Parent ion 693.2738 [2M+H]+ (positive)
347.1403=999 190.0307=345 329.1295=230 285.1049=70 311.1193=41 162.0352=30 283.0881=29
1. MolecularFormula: C18H19FN2O4
2. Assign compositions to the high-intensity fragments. 347.1403 C18H20FN2O4+; 329.1295 C18H18FN2O3+; 311.1193 C18H16FN2O2+
3. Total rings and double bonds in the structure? 10
4. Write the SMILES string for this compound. O=C(O)CCC1CCCN(C(=O)c2cc(=O)[nH]c3cc(F)ccc23)C1
5. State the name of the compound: 3-[1-(7-fluoro-2-oxo-1,2-dihydroquinoline-4-carbonyl)piperidin-3-yl]propanoic acid
6. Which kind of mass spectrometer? Bruker timsTOF Pro 2
7. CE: 20/40/60 eV combined
8. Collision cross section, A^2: 251.8
